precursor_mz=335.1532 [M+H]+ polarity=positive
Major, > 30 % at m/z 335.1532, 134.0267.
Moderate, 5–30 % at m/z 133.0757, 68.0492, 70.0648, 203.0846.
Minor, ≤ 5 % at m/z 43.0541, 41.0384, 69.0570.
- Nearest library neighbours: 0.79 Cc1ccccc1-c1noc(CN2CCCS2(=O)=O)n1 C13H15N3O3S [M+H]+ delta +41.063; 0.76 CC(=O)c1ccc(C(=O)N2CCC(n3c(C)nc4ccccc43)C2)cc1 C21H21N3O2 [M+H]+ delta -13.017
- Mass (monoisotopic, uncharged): 334.1463
- Formulas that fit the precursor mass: C16H22N4O2S (-1.3 ppm), C16H28ClO3P (-1.6 ppm), C11H22F4N4OS (+2.6 ppm), C11H25F2N2O5P (-3.0 ppm), C9H19FN10OS (+3.3 ppm); 26 CHNOPSFCl formulas within 5 ppm
- Deduce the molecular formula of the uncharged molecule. C16H22N4O2S
- Formula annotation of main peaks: 134.0267 C4H8NO2S+, 133.0757 C8H9N2+, 68.0492 C4H6N+
- Ring/double-bond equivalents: 8
- Molecular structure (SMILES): Cc1nc2ccccc2n1C1CCN(S(=O)(=O)N2CCCC2)C1
- Instrument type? Orbitrap ID-X
- Energy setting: stepped or merged NCE 20/45/60
